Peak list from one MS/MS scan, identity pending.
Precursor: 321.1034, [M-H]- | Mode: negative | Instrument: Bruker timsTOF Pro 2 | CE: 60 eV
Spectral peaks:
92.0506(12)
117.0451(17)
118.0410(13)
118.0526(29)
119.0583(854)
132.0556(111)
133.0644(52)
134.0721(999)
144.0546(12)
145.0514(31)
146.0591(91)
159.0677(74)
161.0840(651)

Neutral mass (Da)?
322.1100
Interpret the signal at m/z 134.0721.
C7H8N3-
Neutral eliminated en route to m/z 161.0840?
C6H8O3S
Best-fit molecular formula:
C14H18N4O3S
Please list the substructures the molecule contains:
amide; pyrimidine
What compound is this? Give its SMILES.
O=S1(=O)CCC(CC(=O)Nc2ncnc3[nH]c(C)c(C)c23)C1
